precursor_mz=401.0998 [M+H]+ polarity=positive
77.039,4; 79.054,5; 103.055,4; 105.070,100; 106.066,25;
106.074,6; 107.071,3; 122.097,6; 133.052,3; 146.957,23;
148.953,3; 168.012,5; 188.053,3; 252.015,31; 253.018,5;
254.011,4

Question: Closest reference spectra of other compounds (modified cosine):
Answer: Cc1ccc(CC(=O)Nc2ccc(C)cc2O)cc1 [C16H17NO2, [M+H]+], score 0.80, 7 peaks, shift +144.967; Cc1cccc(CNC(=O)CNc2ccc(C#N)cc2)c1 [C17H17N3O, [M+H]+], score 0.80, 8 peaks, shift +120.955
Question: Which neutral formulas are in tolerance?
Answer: C13H18F2N2O10 (-1.1 ppm), C20H20N2O3S2 (+2.5 ppm), C15H22ClFO9 (-2.8 ppm), C12H16N8O6S (+2.9 ppm), C14H26Cl2F3O3P (-5.9 ppm); 214 CHNOPSFCl formulas within 10 ppm
Question: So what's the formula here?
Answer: C20H20N2O3S2
Question: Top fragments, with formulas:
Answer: 252.015 C11H10NO2S2+, 106.066 C7H8N+, 105.070 C8H9+
Question: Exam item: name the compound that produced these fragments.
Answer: N-(2-phenylethyl)-2-[4-(thiophene-2-sulfonamido)phenyl]acetamide
Question: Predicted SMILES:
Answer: O=C(Cc1ccc(NS(=O)(=O)c2cccs2)cc1)NCCc1ccccc1
Question: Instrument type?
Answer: Bruker timsTOF Pro 2
Question: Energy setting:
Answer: 40 eV
Question: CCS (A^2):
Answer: 196.1
